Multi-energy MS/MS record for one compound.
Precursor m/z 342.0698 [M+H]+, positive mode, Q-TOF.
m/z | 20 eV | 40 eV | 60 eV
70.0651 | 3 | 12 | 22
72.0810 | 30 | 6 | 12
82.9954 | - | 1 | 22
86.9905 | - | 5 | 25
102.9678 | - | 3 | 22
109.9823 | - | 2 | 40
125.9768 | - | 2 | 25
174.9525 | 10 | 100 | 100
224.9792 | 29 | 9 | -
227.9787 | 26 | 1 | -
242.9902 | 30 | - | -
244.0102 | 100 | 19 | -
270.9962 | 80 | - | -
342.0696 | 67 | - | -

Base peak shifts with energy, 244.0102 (C9H10NO3S2+) first, then 174.9525 (C5H3O3S2+) at the top of the ramp.
Fragments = 270.9962 C8H7N4O3S2+, 244.0102 C9H10NO3S2+, 242.9902 C8H7N2O3S2+, 227.9787 C8H6NO3S2+, 224.9792 C8H5N2O2S2+, 174.9525 C5H3O3S2+, 102.9678 C3H3S2+, 82.9954 C4H3S+
Formula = C12H15N5O3S2
Smiles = O=C(NCc1c[nH]nn1)c1sccc1S(=O)(=O)N1CCCC1
